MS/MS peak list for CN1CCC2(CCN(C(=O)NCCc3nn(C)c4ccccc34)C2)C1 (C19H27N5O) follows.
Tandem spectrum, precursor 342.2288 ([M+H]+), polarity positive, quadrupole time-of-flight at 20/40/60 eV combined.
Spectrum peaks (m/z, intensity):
'202.098' '100' [C11H12N3O+]
'159.093' '79' [C10H11N2+]
'342.229' '56' [C19H28N5O+]
'141.140' '41' [C8H17N2+]
'167.119' '16' [C9H15N2O+]
'144.069' '7' [C9H8N2+]
